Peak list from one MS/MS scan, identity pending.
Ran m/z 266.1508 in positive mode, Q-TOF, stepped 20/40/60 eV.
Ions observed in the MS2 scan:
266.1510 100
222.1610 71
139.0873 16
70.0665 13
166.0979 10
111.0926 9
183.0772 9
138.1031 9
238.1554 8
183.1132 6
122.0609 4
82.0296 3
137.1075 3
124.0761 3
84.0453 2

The [M+H]+ assignment implies a neutral mass of 266.1508 - 1.0073 = 265.1435 Da.
At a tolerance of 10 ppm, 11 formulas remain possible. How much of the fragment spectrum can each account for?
C10H20FN3O4 -1.0 ppm, 55%
C11H24NO4P -2.9 ppm, 45%
C13H19N3O3 +3.3 ppm, 92%
C12H24ClNO3 -3.6 ppm, 43%
C7H20N7O2P +7.2 ppm, 90%
Fragment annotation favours C13H19N3O3, with a +3.3 ppm error and RDBE of 6.
Subformula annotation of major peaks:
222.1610 C12H20N3O+, loss of CO2
166.0979 C8H12N3O+, loss of C5H8O2
139.0873 C7H11N2O+, loss of C6H9NO2
111.0926 C6H11N2+, loss of C7H9NO3
70.0665 C4H8N+, loss of C9H12N2O3; pyrrolinium (proline/pyrrolidine immonium)
Fragment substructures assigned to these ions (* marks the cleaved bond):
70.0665 *CN(*)C1CC1
Everything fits CC(C)(C)c1nn(C2CCN(C3CC3)C2=O)c(=O)o1, a C13H19N3O3 molecule.
